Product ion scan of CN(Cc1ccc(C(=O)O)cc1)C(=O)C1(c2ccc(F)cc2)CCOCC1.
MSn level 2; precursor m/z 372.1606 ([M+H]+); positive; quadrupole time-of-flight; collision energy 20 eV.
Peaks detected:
179.0872 999 C11H12FO+
148.0759 99 C9H10NO+
372.1612 92 C21H23FNO4+
166.0864 73 C9H12NO2+
135.0443 39 C8H7O2+
109.0451 37 C7H6F+
236.1087 31 C13H15FNO2+
161.0766 29 C11H10F+
Collision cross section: 186.2
